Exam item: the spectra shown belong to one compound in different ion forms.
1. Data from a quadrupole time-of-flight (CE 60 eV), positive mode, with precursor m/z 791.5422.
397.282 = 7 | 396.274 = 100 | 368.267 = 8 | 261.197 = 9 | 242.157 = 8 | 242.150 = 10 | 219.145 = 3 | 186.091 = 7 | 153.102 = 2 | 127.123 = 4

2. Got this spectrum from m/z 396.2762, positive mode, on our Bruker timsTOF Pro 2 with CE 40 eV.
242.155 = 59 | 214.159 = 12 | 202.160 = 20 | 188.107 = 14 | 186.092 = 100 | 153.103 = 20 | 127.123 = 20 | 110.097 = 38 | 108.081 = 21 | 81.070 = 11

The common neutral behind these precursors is 395.2675 from 791.5422 as [2M+H]+, 395.2689 from 396.2762 as [M+H]+.
Composition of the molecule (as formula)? C23H33N5O
Fragmentation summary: from the [2M+H]+ precursor, 396.274 C23H34N5O+, 127.123 C7H15N2+
Structure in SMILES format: CCCc1c(C(=O)N2CC3CCC(N)C3C2)nnn1-c1ccc(C(C)(C)C)cc1
